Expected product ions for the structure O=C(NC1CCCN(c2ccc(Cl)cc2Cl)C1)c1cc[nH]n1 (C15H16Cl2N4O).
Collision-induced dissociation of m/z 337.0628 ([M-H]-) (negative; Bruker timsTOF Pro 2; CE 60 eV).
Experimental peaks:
Abundant	92.027 93.022 159.974 [C6H4Cl2N-]
Less abundant	67.031 [C3H3N2-]
CCS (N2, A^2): 183.2
